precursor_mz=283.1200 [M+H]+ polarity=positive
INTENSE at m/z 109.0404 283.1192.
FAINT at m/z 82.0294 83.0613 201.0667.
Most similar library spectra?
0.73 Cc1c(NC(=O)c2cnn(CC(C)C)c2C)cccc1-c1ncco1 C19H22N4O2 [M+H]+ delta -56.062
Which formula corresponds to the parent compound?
C15H14N4O2
The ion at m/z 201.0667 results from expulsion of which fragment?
C4H6N2
What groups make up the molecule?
amide, benzene ring, pyrazole
Top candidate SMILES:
Cc1c(NC(=O)c2cnn(C)c2)cccc1-c1ncco1
Library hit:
1-methyl-N-[2-methyl-3-(1,3-oxazol-2-yl)phenyl]-1H-pyrazole-4-carboxamide
Instrument:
Bruker timsTOF Pro 2
Energy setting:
20/40/60 eV combined
CCS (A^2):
170.2
